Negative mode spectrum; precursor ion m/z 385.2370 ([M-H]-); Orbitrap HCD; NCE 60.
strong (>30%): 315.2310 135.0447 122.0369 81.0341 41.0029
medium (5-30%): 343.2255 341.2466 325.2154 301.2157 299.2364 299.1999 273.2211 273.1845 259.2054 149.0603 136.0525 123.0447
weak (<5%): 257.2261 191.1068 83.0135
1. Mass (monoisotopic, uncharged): 386.2457
2. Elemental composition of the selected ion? C24H33O4-
3. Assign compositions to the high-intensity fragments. 341.2466 C23H33O2-, 135.0447 C8H7O2-, 123.0447 C7H7O2-, 122.0369 C7H6O2-, 81.0341 C5H5O-
4. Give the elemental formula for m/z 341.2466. C23H33O2-
5. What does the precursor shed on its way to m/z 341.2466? CO2
6. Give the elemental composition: C24H34O4
7. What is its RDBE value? 8
8. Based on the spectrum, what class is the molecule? Phenols / Benzenediols
9. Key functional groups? phenol, benzene ring, long alkyl chain
10. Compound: 5-[12-(3,5-Dihydroxyphenyl)dodecyl]benzene-1,3-diol
11. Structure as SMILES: Oc1cc(O)cc(CCCCCCCCCCCCc2cc(O)cc(O)c2)c1
